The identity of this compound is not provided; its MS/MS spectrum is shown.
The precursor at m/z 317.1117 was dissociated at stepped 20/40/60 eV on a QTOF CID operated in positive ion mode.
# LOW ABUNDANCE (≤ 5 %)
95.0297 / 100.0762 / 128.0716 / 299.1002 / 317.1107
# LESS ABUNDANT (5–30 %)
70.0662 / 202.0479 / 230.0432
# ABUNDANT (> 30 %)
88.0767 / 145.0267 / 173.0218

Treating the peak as [M+H]+ leaves a neutral of 317.1117 - 1.0073 = 316.1044 Da.
Accurate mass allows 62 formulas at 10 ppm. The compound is C14H15F3N2O3 (+3.0 ppm, 7 rings plus double bonds).
Main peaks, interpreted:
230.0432 C10H7F3NO2+, loss of C4H9NO
202.0479 C9H7F3NO+, loss of C5H9NO2
173.0218 C8H4F3O+, loss of C6H12N2O2
145.0267 C7H4F3+, loss of C7H12N2O3
88.0767 C4H10NO+, loss of C10H6F3NO2
Give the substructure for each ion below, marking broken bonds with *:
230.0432 *C(=O)CNC(=O)c1ccccc1C(F)(F)F
202.0479 *CNC(=O)c1ccccc1C(F)(F)F
173.0218 *C(=O)c1ccccc1C(F)(F)F
145.0267 *c1ccccc1C(F)(F)F
Everything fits FC(F)(F)c1ccccc1C(=O)NCC(=O)N1CC(C)(O)C1, a C14H15F3N2O3 molecule.
